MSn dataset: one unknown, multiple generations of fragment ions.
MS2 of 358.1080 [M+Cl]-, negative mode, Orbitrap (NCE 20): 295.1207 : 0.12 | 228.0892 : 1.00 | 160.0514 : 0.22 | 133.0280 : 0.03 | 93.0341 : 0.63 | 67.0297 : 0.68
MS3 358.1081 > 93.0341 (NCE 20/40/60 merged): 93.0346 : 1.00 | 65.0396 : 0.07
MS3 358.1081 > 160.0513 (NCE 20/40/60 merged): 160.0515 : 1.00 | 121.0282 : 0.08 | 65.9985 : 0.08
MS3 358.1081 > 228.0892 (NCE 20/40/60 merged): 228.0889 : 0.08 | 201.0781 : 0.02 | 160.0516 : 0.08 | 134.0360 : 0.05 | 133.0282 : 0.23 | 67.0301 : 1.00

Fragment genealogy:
C17H17ClN5O2- -(C11H12ClN5O)-> C6H5O-
C17H17ClN5O2- -(C9H11ClN2O)-> C8H6N3O-
C17H17ClN5O2- -(C6H7ClO)-> C11H10N5O-
Predicted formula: C17H17N5O2
Report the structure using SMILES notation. N#Cc1nc(COc2ccccc2)oc1NCCCn1ccnc1
